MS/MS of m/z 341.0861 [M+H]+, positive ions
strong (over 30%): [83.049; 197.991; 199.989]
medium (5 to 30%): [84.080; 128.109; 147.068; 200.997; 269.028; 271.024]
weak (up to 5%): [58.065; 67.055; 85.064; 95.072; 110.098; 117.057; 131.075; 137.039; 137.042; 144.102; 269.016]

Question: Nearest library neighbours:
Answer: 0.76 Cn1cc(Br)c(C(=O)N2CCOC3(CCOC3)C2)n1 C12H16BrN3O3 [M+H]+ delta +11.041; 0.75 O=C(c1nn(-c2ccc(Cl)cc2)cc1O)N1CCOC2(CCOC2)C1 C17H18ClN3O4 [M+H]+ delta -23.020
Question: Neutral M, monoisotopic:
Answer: 340.0786
Question: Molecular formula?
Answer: C15H21BrN2O2
Question: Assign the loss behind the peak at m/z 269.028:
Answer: C4H8O
Question: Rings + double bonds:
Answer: 6
Question: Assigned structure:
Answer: Cc1cc(Br)ccc1NC(=O)CN(C)CC1CCOC1
Question: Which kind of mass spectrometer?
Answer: Bruker timsTOF Pro 2
Question: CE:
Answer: 40 eV
Question: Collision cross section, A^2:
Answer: 175.9
